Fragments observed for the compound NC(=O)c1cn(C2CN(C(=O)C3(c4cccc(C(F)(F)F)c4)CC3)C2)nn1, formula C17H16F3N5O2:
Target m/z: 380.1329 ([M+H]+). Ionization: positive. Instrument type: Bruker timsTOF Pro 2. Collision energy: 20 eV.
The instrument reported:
185.0578 <404> [C10H8F3+]
213.0523 <1000> [C11H8F3O+]
268.0940 <348> [C14H13F3NO+]
278.0778 <64>
352.1271 <93>
CCS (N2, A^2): 182.7
